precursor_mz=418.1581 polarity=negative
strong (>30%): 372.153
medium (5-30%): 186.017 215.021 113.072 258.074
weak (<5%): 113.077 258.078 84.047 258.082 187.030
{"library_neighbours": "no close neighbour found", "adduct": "[M+HCOO]-", "formula": "C17H22F3N3O3", "fragments": "372.153 C17H21F3N3O3-, 215.021 C9H4F3NO2-, 186.017 C8H3F3NO-, 113.072 C5H9N2O-", "neutral_losses": "CH2O2 (formic acid from the adduct) to 372.153", "smiles": "CC(C)Oc1ccc(CNC(=O)N2CCNC(=O)C2C)c(C(F)(F)F)c1", "name": "2-methyl-3-oxo-N-{[4-(propan-2-yloxy)-2-(trifluoromethyl)phenyl]methyl}piperazine-1-carboxamide", "instrument": "Bruker timsTOF Pro 2", "collision_energy": "stepped 20/40/60 eV", "ccs": "201.4"}
